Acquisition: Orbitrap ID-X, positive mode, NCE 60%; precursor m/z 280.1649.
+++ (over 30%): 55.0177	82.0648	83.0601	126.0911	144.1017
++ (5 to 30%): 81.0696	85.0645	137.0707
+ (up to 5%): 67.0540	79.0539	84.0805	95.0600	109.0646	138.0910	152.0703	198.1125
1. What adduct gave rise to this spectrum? [M+H]+
2. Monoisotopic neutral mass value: 279.1583
3. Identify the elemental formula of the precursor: C14H22N3O3+
4. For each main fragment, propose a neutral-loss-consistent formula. 83.0601 C4H7N2+, 82.0648 C5H8N+, 55.0177 C3H3O+
5. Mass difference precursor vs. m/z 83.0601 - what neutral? C10H15NO3
6. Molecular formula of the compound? C14H21N3O3
7. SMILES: C1CC(CC(=O)O)CCN1C(=O)CCn1cc(C)cn1
